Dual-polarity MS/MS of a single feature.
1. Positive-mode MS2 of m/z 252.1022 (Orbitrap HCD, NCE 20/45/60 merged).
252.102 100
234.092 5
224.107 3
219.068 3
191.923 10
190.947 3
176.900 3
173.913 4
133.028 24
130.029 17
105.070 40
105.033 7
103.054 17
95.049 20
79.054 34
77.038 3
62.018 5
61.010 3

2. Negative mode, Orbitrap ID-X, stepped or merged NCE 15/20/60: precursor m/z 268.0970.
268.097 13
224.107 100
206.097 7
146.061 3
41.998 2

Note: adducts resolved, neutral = 269.1055 from 252.1022 as [M+H-H2O]+, 269.1043 from 268.0970 as [M-H]-.
- What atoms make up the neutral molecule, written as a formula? C16H15NO3
- Product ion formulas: from the [M-H]- precursor, 224.107 C15H14NO-; 206.097 C15H12N-; 146.061 C9H8NO-
- Proper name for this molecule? Ftaxilide
- Compound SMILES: Cc1cccc(C)c1NC(=O)c1ccccc1C(=O)O
